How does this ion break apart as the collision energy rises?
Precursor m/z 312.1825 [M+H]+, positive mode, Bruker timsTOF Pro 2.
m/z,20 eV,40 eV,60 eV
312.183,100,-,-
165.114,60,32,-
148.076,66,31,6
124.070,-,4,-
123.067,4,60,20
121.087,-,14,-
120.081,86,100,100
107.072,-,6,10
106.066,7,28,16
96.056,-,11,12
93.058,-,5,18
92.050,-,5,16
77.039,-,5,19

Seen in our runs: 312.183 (C17H22N5O+) tops the low-energy scan, 120.081 (C8H10N+) tops the high-energy scan.
1. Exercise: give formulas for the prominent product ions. 165.114 C8H13N4+; 123.067 C5H7N4+; 120.081 C8H10N+; 107.072 C7H9N+; 106.066 C7H8N+; 93.058 C6H7N+; 92.050 C6H6N+; 77.039 C6H5+
2. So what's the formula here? C17H21N5O
3. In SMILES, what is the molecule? Cc1cncc(CCc2nc(-c3cn(C)nc3C(C)C)no2)c1
